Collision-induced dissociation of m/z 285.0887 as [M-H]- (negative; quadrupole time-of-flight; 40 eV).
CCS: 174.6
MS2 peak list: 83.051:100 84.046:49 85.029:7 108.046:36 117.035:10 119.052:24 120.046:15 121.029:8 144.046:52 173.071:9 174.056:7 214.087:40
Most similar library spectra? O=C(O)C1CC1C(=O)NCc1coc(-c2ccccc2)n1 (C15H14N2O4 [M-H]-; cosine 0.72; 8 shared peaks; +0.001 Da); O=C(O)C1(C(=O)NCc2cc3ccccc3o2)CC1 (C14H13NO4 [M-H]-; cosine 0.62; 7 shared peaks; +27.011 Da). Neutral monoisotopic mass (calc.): 286.0954. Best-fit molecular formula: C15H14N2O4. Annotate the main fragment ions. 144.046 C9H6NO-, 108.046 C6H6NO-, 85.029 C4H5O2-, 84.046 C4H6NO-, 83.051 C5H7O-. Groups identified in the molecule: carboxylic acid, amide, benzene ring. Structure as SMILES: O=C(O)C1(C(=O)NCc2coc(-c3ccccc3)n2)CC1. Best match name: 1-{[(2-phenyl-1,3-oxazol-4-yl)methyl]carbamoyl}cyclopropane-1-carboxylic acid.
